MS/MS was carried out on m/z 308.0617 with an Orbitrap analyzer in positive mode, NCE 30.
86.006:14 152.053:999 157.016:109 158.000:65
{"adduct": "[M+H]+", "neutral_mass": "307.0546", "formula": "C14H14ClN3OS", "smiles": "O=C(NC1(c2nccs2)CCCC1)c1ncccc1Cl", "name": "3-chloro-N-[1-(1,3-thiazol-2-yl)cyclopentyl]pyridine-2-carboxamide"}
